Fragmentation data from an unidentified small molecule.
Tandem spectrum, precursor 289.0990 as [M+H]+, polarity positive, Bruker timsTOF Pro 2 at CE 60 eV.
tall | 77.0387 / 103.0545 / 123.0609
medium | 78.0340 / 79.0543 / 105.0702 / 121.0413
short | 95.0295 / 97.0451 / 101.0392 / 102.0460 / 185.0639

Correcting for [M+H]+, the parent compound comes out at 289.0990 - 1.0073 = 288.0917 Da.
Taking C15H13FN2O3 from the 46 candidates at 10 ppm (+2.4 ppm error, RDBE 10).
Fragment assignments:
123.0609 C8H8F+, loss of C7H6N2O3
105.0702 C8H9+, loss of C7H5FN2O3
103.0545 C8H7+, loss of C7H7FN2O3
102.0460 C8H6+, loss of C7H8FN2O3
79.0543 C6H7+, loss of C9H7FN2O3
78.0340 C5H4N+, loss of C10H10FNO3
77.0387 C6H5+, loss of C9H9FN2O3; phenyl
Substructure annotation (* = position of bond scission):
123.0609 *C(C)c1ccc(F)cc1
105.0702 *c1ccc(C(*)C)cc1
103.0545 *c1ccc(C(*)C)cc1
102.0460 *c1ccc(C(*)C)cc1
The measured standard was 4-{[1-(4-fluorophenyl)ethyl]carbamoyl}pyridine-2-carboxylic acid (C15H13FN2O3), SMILES OC(=O)c1cc(C(=O)NC(C)c2ccc(F)cc2)ccn1.
